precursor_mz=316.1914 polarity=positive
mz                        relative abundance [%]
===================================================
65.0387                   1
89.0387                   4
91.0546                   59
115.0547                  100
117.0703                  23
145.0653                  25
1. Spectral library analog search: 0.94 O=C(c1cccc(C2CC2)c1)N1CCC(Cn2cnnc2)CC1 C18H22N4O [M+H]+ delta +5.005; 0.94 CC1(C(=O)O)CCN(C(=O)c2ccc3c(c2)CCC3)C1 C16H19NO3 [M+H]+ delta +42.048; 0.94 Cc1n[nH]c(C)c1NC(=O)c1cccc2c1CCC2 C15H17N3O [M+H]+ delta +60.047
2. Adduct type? [M+H]+
3. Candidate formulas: C12H25N7OS (0.0 ppm), C19H25NO3 (+2.2 ppm), C17H22FN5 (-5.7 ppm), C14H25F4NO2 (+6.3 ppm); 18 CHNOPSFCl formulas within 10 ppm
4. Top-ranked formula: C19H25NO3
5. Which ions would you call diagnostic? 91.0546 = benzyl/tropylium
6. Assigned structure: CC(C)(C(=O)O)C1CCCN(C(=O)c2cccc(C3CC3)c2)C1
7. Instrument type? Bruker timsTOF Pro 2
8. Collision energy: 60 eV
9. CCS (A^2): 177.6
